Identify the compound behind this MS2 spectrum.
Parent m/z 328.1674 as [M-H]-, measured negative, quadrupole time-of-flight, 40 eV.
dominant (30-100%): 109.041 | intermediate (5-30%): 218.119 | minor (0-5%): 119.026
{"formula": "C18H23N3O3", "smiles": "O=C(CNC(=O)C12CC3CC(CC(C3)C1)C2)Nc1ncccc1O"}
